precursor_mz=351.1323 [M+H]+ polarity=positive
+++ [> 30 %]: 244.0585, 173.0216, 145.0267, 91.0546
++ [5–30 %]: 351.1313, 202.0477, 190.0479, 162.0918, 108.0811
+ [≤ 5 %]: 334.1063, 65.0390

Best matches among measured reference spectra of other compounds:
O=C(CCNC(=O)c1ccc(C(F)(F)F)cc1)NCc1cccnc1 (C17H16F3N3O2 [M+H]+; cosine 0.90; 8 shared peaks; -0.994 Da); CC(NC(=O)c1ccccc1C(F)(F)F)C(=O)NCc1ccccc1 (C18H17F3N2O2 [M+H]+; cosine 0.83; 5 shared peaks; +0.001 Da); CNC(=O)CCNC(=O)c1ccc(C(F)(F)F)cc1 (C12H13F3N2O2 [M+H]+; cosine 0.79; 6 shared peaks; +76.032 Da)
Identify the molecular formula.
C18H17F3N2O2
Annotate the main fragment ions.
244.0585 C11H9F3NO2+; 173.0216 C8H4F3O+; 91.0546 C7H7+
Structural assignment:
O=C(CCNC(=O)c1cccc(C(F)(F)F)c1)NCc1ccccc1
Can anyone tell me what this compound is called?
N-benzyl-3-{[3-(trifluoromethyl)phenyl]formamido}propanamide
MS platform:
Bruker timsTOF Pro 2
CE:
20/40/60 eV combined
CCS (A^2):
188.5
